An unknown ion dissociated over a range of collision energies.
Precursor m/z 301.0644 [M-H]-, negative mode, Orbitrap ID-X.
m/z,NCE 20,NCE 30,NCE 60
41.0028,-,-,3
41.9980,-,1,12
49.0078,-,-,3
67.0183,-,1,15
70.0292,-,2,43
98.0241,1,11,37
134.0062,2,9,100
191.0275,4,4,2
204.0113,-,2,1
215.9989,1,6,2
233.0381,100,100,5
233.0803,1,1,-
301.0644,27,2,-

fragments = 233.0381 C11H9N2O2S-; 98.0241 C4H4NO2-; 70.0292 C3H4NO-; 67.0183 C4H3O-; 41.9980 CNO-
formula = C15H14N2O3S
smiles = CC(O)(CNC(=O)c1ccc2ncsc2c1)c1ccco1
